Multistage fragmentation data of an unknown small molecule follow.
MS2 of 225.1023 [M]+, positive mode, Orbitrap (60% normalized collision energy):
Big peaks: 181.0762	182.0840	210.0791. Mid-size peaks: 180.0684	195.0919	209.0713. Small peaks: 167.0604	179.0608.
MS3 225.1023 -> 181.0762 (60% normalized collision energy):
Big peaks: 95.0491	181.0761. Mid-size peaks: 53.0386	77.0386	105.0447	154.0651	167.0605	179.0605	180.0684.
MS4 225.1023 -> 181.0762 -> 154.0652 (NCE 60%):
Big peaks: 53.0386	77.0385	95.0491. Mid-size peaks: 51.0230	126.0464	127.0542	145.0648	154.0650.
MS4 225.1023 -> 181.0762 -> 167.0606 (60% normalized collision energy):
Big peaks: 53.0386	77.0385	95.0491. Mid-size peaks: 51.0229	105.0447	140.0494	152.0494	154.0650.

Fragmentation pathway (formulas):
C14H13N2O+ -(C2H4O)-> C12H9N2+ -(CHN)-> C11H8N+
C14H13N2O+ -(C2H4O)-> C12H9N2+ -(CH2)-> C11H7N2+
Composition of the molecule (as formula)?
C14H13N2O+
Give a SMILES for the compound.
c1ccc2c(nc3ccccc3[n+]2C)c1OC
Which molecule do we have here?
1-methoxy-5-methylphenazin-5-ium
